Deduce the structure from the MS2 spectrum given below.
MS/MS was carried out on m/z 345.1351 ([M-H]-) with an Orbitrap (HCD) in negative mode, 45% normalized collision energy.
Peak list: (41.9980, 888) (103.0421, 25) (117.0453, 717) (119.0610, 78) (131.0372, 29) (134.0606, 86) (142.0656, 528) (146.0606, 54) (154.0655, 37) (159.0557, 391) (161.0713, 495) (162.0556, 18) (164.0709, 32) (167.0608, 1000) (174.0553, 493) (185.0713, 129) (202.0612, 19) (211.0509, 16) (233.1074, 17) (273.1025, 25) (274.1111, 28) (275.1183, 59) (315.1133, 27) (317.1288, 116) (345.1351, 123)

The [M-H]- assignment implies a neutral mass of 345.1351 + 1.0073 = 346.1424 Da.
36 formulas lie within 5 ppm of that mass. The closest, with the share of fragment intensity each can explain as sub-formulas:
C10H16F2N10O2 -0.6 ppm, 97%
C20H18N4O2 -1.7 ppm, 99%
C11H20FN8O2P -2.1 ppm, 81%
C12H20ClFN8O -2.6 ppm, 77%
C13H15FN10O +2.7 ppm, 86%
Final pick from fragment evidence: C20H18N4O2, at -1.7 ppm, RDBE 14.
Fragments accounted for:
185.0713 C11H9N2O-, loss of C9H8N2O
167.0608 C11H7N2-, loss of C9H10N2O2
161.0713 C9H9N2O-, loss of C11H8N2O
159.0557 C9H7N2O-, loss of C11H10N2O
142.0656 C10H8N-, loss of C10H9N3O2
117.0453 C7H5N2-, loss of C13H12N2O2
41.9980 CNO-, loss of C19H17N3O; cyanate
Output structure CC(=O)Nc1ccc(C=NNC(=O)c2cc3ccccc3nc2C)cc1, formula C20H18N4O2.
